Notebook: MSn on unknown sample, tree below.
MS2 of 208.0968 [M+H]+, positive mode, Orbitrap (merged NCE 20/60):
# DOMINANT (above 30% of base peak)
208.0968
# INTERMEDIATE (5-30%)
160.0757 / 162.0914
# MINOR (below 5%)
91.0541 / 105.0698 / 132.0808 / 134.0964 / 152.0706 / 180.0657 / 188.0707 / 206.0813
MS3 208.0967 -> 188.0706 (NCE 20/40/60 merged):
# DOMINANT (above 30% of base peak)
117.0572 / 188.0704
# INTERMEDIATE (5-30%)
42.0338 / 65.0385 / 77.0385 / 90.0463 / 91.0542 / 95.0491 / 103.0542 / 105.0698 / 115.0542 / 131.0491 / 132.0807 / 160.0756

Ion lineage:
C11H14NO3+ -(H4O)-> C11H10NO2+
What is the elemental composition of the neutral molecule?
C11H13NO3
Annotation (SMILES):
c12c(c(C(=O)O)cn(C)c1=O)CCCC2
